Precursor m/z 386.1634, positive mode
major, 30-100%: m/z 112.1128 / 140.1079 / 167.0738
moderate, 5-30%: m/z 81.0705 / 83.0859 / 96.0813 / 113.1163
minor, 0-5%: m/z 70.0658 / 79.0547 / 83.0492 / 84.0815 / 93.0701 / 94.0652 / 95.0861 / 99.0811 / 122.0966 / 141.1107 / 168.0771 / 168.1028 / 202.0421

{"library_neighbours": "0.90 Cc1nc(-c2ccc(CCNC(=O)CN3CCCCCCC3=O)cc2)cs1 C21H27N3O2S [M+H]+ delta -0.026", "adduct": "[M+H]+", "neutral_mass": "385.1557", "candidate_formulas": "C14H23F4N5OS (+0.5 ppm), C21H24ClN3O2 (+1.1 ppm), C19H29ClNO3P (-3.2 ppm), C14H26F3N5S2 (-5.3 ppm); 84 CHNOPSFCl formulas within 10 ppm", "formula": "C21H24ClN3O2", "smiles": "O=C(CN1CCCCCCC1=O)NC(c1cccc(Cl)c1)c1ccccn1", "instrument": "Bruker timsTOF Pro 2", "collision_energy": "60 eV", "ccs": "193.0"}
